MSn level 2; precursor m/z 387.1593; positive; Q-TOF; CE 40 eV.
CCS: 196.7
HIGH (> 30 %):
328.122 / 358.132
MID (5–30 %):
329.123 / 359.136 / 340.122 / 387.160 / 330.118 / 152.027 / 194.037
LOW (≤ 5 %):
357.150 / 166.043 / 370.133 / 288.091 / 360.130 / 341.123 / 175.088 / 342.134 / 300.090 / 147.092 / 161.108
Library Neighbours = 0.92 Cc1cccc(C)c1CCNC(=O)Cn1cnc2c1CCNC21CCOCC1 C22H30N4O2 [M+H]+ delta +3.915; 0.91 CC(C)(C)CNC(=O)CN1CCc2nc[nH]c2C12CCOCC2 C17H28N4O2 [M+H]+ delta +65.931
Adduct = [M+H]+
Neutral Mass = 386.1510
Formula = C20H23ClN4O2
Fragments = 370.133 C20H21ClN3O2+, 358.132 C19H21ClN3O2+, 357.150 C19H22ClN4O+, 340.122 C19H19ClN3O+, 328.122 C18H19ClN3O+, 194.037 C10H9ClNO+, 166.043 C9H9ClN+, 152.027 C8H7ClN+
Smiles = O=C(Cn1cnc2c1CCNC21CCOCC1)N1Cc2cccc(Cl)c2C1
